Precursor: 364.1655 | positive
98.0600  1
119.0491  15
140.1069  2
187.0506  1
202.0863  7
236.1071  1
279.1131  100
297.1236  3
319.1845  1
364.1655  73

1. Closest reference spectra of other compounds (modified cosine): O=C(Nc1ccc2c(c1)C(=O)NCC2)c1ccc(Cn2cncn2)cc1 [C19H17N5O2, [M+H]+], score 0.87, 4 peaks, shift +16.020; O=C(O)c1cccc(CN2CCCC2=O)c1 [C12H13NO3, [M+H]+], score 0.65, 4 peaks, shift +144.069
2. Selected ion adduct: [M+H]+
3. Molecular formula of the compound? C21H21N3O3
4. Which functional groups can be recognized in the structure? amide; lactam; benzene ring
5. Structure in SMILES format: O=C(Nc1ccc2c(c1)C(=O)NCC2)c1ccc(CN2CCCC2=O)cc1
6. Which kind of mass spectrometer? Orbitrap ID-X
7. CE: NCE 20%
